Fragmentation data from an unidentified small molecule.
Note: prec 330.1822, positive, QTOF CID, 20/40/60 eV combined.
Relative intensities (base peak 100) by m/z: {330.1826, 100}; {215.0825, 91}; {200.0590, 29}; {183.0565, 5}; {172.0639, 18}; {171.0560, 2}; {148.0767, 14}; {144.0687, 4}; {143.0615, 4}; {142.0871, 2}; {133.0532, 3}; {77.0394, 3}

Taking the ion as [M+H]+, the neutral mass is 330.1822 - 1.0073 = 329.1749 Da.
34 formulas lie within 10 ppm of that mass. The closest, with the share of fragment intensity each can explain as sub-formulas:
C18H23N3O3 +3.0 ppm, 100%
C13H24ClN7O +5.6 ppm, 90%
C11H20FN9O2 +7.7 ppm, 94%
With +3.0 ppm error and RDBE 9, C18H23N3O3 fits the fragments better than the alternatives.
Identify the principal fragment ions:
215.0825 C12H11N2O2+, loss of C6H13NO
200.0590 C11H8N2O2+, loss of C7H16NO
183.0565 C11H7N2O+, loss of C7H17NO2
172.0639 C10H8N2O+, loss of C8H16NO2
144.0687 C9H8N2+, loss of C9H16NO3
143.0615 C9H7N2+, loss of C9H17NO3
77.0394 C6H5+, loss of C12H19N3O3; phenyl
The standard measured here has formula C18H23N3O3 and structure n1(-c2ccccc2OC)ncc(C(=O)N2CC(C)OC(C)C2)c1C.
